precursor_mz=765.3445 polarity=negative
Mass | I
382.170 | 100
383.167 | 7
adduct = [2M-H]-
neutral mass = 383.1758
formula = C20H22FN5O2
instrument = Bruker timsTOF Pro 2
collision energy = 40 eV
ccs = 269.9
